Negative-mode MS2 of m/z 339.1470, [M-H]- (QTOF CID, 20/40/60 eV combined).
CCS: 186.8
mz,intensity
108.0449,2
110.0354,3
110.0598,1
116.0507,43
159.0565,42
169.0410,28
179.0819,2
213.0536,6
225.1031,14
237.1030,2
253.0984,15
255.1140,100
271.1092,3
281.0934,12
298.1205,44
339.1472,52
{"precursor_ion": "C18H19N4O3-", "fragments": "298.1205 C16H16N3O3-; 255.1140 C15H15N2O2-; 116.0507 C8H6N-", "formula": "C18H20N4O3", "groups": "amide; nitrile; benzene ring", "smiles": "Cc1noc(C(NC(=O)c2ccc(C#N)cc2C)C2CCOCC2)n1"}
